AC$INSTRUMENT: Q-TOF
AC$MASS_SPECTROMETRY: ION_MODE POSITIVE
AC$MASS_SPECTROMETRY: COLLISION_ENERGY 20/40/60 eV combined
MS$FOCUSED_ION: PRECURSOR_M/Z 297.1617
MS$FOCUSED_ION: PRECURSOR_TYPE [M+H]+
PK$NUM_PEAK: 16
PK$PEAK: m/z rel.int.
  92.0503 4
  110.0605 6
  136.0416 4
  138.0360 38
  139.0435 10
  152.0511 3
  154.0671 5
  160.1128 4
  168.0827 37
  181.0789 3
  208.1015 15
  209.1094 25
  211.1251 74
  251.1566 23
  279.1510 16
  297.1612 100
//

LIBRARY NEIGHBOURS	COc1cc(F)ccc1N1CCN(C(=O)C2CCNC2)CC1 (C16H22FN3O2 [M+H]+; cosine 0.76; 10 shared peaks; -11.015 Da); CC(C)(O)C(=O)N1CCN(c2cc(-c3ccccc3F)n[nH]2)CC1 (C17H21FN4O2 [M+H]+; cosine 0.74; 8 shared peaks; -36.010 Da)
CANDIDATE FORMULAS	C15H21FN2O3 (+2.7 ppm), C13H23F3N2S (+3.4 ppm), C11H20N8S (+4.3 ppm), C8H24N8S2 (-7.1 ppm), C8H18F2N8O2 (+7.9 ppm); 25 CHNOPSFCl formulas within 10 ppm
FORMULA	C15H21FN2O3
FRAGMENTS	211.1251 C11H16FN2O+, 168.0827 C9H11FNO+, 138.0360 C7H5FNO+
SMILES	COc1cccc(F)c1N1CCN(C(=O)C(C)(C)O)CC1
